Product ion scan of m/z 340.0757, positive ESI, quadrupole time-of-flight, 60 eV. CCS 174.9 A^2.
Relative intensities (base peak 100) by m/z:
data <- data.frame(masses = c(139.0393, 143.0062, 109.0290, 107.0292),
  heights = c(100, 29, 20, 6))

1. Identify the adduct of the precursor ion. [M+H]+
2. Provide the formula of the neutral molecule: C16H15ClFNO4
3. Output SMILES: Cc1occc(=O)c1OCC(=O)N(C)Cc1ccc(F)c(Cl)c1
4. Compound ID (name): N-[(3-chloro-4-fluorophenyl)methyl]-N-methyl-2-[(2-methyl-4-oxo-4H-pyran-3-yl)oxy]acetamide
